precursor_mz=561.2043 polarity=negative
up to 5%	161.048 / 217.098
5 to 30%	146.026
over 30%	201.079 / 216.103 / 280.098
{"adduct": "[2M-H]-", "formula": "C14H16FNO4", "groups": "carboxylic acid; amide; methoxy; benzene ring; aryl fluoride", "smiles": "COc1ccc(C(=O)N(CC(=O)O)CC2CC2)c(F)c1", "instrument": "Bruker timsTOF Pro 2", "collision_energy": "40 eV", "ccs": "228.0"}
